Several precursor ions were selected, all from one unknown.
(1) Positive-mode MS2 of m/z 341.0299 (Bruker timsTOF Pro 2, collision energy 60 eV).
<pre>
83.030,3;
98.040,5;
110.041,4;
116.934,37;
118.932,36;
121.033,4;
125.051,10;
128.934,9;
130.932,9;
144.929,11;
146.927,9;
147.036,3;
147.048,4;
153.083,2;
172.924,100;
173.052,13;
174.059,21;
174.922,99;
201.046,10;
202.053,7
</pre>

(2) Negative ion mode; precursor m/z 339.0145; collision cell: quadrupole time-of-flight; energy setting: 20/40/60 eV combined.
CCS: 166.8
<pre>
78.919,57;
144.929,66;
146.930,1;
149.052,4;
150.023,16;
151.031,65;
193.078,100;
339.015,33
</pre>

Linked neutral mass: 340.0226 from 341.0299 as [M+H]+, 340.0218 from 339.0145 as [M-H]-
1. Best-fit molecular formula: C14H14BrFN2O2
2. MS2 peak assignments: from the [M+H]+ precursor, 174.059 C10H7FN2+, 173.052 C10H6FN2+, 172.924 C5H2BrO2+, 125.051 C6H6FN2+, 116.934 C3H2Br+
3. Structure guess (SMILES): CC(C)Nc1cc(F)ccc1NC(=O)c1occc1Br
